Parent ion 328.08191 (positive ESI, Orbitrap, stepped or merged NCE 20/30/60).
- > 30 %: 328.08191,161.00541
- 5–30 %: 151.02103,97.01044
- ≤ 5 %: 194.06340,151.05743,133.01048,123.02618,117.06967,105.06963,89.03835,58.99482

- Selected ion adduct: [M+H]+
- What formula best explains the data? C18H17NOS2
- Which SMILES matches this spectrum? C1(c2ccsc2)CCN(C(=O)c2cc3ccccc3s2)CC1
